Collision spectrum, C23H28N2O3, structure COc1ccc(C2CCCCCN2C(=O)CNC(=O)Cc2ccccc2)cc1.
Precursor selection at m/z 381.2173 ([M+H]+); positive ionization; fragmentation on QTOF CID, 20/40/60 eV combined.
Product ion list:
LARGE [over 30%]:
121.066 [C8H9O+] 206.155 [C13H20NO+]
MEDIUM [5 to 30%]:
91.055 [C7H7+] 147.081 [C10H11O+] 176.072 [C10H10NO2+] 189.128 [C13H17O+] 263.176 [C15H23N2O2+]
SMALL [up to 5%]:
120.082 [C8H10N+] 148.078 [C9H10NO+] 381.218 [C23H29N2O3+]
CCS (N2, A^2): 188.4
